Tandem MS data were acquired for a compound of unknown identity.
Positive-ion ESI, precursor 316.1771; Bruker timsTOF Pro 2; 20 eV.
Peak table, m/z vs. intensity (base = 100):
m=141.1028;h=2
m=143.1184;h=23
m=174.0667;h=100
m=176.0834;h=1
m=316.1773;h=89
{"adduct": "[M+H]+", "formula": "C16H21N5O2", "name": "6-[(4aS,7aR)-4-methyl-octahydropyrrolo[3,4-b][1,4]oxazine-6-carbonyl]-5,7-dimethylpyrazolo[1,5-a]pyrimidine", "smiles": "Cc1nc2ccnn2c(C)c1C(=O)N1CC2OCCN(C)C2C1"}
